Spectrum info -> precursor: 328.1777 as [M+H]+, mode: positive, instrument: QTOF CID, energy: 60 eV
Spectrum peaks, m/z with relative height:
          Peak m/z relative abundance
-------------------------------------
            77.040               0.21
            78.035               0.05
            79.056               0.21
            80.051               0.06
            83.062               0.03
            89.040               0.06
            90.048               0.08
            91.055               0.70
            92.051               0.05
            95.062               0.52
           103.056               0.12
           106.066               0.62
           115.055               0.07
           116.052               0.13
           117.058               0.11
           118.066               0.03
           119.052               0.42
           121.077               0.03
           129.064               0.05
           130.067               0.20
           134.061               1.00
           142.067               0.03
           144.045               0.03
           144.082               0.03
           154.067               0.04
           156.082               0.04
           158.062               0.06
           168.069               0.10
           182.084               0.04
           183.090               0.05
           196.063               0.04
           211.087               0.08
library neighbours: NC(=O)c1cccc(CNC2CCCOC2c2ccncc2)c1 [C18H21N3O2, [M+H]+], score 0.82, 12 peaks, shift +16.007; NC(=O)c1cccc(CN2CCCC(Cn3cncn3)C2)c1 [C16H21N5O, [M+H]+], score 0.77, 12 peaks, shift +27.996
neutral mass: 327.1695
formula: C17H21N5O2
fragments: 134.061 C8H8NO+; 130.067 C9H8N+; 119.052 C8H7O+; 106.066 C7H8N+; 95.062 C5H7N2+; 91.055 C7H7+; 79.056 C6H7+; 77.040 C6H5+
diagnostic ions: 91.055 = benzyl/tropylium, 77.040 = phenyl
smiles: CN1C(=O)CC(NCc2cccc(C(N)=O)c2)C1c1ccnn1C
